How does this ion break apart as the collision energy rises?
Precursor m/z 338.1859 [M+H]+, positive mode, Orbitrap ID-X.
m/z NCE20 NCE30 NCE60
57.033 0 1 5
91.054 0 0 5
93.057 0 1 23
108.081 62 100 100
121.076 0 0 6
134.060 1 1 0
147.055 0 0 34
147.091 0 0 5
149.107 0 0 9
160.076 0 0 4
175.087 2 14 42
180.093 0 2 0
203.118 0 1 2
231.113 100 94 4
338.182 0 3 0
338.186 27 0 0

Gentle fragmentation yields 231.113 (C13H15N2O2+) as the main ion, while stronger fragmentation makes 108.081 (C7H10N+) the main ion.
1. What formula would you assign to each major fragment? 231.113 C13H15N2O2+, 175.087 C10H11N2O+, 147.055 C8H7N2O+, 108.081 C7H10N+, 93.057 C6H7N+
2. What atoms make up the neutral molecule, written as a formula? C20H23N3O2
3. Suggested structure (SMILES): CCC(=O)N1CCCc2ccc(NC(=O)Nc3cccc(C)c3)cc21
